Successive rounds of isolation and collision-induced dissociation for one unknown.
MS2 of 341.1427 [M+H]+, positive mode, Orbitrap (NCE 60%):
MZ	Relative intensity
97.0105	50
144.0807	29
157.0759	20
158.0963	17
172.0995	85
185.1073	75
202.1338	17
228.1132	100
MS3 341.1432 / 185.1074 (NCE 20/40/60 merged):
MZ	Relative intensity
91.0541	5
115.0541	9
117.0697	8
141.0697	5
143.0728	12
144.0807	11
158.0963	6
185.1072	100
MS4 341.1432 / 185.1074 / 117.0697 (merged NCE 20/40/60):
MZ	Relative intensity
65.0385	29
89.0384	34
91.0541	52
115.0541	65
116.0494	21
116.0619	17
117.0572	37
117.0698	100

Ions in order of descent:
C18H21N4OS+, minus C6H8N2OS gives C12H13N2+
- Candidate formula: C18H20N4OS
- Proposed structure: Cn1nccc1-c1ccc(CCNC(=O)NCc2cccs2)cc1
